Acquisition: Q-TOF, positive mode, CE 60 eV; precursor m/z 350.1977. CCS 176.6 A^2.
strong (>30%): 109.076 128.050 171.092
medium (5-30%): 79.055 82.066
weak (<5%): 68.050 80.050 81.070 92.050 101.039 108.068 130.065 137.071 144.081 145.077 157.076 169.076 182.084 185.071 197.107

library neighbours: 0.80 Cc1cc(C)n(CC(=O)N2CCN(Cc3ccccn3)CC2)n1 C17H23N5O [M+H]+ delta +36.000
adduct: [M+H]+
formula: C20H23N5O
precursor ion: C20H24N5O+
groups: amide; benzene ring; pyridine; piperazine; pyrazole
smiles: Cc1cc(C)n(CC(=O)N2CCN(c3ccc4ccccc4n3)CC2)n1
